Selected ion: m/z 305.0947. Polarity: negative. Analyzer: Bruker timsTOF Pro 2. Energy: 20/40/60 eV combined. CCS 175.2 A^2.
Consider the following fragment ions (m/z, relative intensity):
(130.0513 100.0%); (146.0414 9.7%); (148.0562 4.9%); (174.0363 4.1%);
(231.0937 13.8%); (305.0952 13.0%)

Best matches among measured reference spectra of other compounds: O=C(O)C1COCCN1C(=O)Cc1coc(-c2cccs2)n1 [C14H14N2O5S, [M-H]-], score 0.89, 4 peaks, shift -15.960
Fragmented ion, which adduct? [M-H]-
Mass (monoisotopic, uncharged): 306.1016
Possible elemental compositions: C15H15FN2O4 (+1.3 ppm), C12H22ClF3OS (-4.0 ppm), C9H17F3N2O6 (-6.2 ppm), C11H21ClF2O5 (-8.4 ppm); 54 CHNOPSFCl formulas within 10 ppm
Suggest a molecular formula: C15H15FN2O4
Identify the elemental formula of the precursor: C15H14FN2O4-
Groups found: carboxylic acid, amide, benzene ring, indole, aryl fluoride
Proposed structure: O=C(Cc1c[nH]c2cc(F)ccc12)NC1(C(=O)O)CCOC1
